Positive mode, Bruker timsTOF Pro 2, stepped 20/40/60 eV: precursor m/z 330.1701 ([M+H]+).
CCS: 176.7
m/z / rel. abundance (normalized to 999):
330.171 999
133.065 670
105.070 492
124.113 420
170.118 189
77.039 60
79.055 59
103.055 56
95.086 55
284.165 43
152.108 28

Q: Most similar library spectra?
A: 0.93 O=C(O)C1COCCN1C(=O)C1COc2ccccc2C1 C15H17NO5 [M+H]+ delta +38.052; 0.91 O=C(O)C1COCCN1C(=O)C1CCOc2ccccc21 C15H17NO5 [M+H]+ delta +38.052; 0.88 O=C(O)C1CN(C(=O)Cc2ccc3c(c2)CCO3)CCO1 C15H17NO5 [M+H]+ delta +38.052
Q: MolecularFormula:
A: C19H23NO4
Q: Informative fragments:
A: 77.039 = phenyl
Q: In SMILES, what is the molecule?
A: C1COc2ccccc2C1C(=O)N1CC2CCCCC2(C(=O)O)C1
